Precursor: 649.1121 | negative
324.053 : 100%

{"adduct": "[2M-H]-", "neutral_mass": "325.0596", "formula": "C12H14F3NO4S", "instrument": "Bruker timsTOF Pro 2", "collision_energy": "20 eV", "ccs": "227.0"}
